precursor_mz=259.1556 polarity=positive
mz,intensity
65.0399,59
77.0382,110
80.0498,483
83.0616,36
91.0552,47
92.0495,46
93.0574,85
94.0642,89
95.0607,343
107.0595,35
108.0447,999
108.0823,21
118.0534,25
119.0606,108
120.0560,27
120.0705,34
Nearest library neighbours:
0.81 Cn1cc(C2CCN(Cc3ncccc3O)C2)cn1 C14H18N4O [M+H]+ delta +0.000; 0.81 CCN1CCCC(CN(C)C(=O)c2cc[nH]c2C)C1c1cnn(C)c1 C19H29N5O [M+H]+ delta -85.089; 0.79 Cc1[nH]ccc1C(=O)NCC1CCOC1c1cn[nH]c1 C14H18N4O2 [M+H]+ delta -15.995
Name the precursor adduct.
[M+H]+
Exact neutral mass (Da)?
258.1481
Which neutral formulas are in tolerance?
C14H18N4O (+1.0 ppm), C14H26S2 (+2.8 ppm), C11H19FN4O2 (-3.4 ppm), C9H18F4N4 (+6.1 ppm); 10 CHNOPSFCl formulas within 10 ppm
Proposed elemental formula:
C14H18N4O
Assigned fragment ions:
119.0606 C7H7N2+; 108.0447 C6H6NO+; 95.0607 C5H7N2+; 94.0642 C6H8N+; 80.0498 C5H6N+
Any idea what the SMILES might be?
Cn1cc(C2CCCN2C(=O)c2cccn2C)cn1
Instrument:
Bruker timsTOF Pro 2
Which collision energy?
60 eV
Collision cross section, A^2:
164.8
